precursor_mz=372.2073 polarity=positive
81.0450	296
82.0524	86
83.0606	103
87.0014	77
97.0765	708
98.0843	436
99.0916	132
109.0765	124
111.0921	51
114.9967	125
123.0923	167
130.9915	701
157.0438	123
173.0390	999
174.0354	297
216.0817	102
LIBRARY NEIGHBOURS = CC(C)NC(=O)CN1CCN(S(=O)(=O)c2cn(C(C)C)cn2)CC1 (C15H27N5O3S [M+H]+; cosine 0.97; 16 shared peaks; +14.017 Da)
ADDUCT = [M+H]+
NEUTRAL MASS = 371.1991
CANDIDATE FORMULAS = C16H29N5O3S (+2.5 ppm), C17H30N3O4P (+7.1 ppm), C13H31Cl2N7O (+8.9 ppm), C14H28F3N5OS (+9.0 ppm); 49 CHNOPSFCl formulas within 10 ppm
FORMULA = C16H29N5O3S
PRECURSOR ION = C16H30N5O3S+
GROUPS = amide, tertiary amine, sulfonamide, piperazine, imidazole
SMILES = CCN(CC)C(=O)CN1CCN(S(=O)(=O)c2cn(C(C)C)cn2)CC1
INSTRUMENT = Bruker timsTOF Pro 2
COLLISION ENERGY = 60 eV
CCS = 193.9
